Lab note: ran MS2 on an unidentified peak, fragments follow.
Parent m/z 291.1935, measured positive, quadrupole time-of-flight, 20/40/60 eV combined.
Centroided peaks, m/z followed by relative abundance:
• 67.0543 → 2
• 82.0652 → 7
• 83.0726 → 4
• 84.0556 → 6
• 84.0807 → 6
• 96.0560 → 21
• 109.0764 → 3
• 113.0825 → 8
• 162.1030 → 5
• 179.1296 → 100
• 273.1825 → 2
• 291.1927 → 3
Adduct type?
[M+H]+
Monoisotopic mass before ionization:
290.1855
Deduce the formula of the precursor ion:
C14H23N6O+
For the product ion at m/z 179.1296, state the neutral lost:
C5H8N2O
What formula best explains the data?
C14H22N6O
Structure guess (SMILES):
Cc1n[nH]c(CNC2(c3noc(C(C)C)n3)CCCC2)n1
